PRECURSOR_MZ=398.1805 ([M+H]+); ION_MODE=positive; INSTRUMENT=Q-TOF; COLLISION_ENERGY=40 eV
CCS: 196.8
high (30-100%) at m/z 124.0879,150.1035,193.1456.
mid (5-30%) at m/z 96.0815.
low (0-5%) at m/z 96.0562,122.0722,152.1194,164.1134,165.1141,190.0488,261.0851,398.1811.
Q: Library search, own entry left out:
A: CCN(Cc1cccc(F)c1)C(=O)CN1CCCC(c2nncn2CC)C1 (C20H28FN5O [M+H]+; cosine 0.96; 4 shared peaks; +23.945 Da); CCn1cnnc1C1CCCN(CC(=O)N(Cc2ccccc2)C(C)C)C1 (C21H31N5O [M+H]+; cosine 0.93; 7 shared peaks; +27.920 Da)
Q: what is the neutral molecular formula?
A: C18H22F3N5O2
Q: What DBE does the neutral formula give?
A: 9
Q: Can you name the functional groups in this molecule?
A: amide, tertiary amine, benzene ring, piperidine, trifluoromethyl
Q: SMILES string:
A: c1cc(NC(=O)CN2CCCC(c3nncn3CC)C2)ccc1OC(F)(F)F
